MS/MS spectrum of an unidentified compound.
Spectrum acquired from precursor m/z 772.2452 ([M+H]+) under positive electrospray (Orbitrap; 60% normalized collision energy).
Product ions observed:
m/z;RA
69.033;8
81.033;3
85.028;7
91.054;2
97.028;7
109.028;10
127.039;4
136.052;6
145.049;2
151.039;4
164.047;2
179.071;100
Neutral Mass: 771.2374
Precursor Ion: C37H42NO17+
Fragments: 179.071 C10H11O3+; 109.028 C6H5O2+; 69.033 C4H5O+
Formula: C37H41NO17
Rdbe: 18
Class: Phenylpropanoids and polyketides > Tannins > Hydrolyzable tannins
Groups: carboxylic acid; ester; amide; phenol; alcohol; methoxy; glycoside
Name: Amidepsine H
Smiles: COc1cc(C)c(C(=O)Oc2cc(C)c(C(=O)Oc3cc(C)c(C(=O)NC(C)C(=O)O)c(O)c3)c(OC3OC(CO)C(O)C(O)C3OC(C)=O)c2)c(OC)c1
